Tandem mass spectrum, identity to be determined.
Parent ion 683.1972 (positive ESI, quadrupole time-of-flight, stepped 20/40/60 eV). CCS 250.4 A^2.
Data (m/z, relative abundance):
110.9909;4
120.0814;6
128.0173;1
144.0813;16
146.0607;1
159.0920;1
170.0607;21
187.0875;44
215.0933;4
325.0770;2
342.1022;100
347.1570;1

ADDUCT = [2M+H]+
FORMULA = C16H15N5O2S
GROUPS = amide; benzene ring; thiophene
SMILES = CC(NC(=O)c1ccsc1)c1ccc(-n2cc(C(N)=O)nn2)cc1
NAME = 1-(4-{1-[(thiophen-3-yl)formamido]ethyl}phenyl)-1H-1,2,3-triazole-4-carboxamide
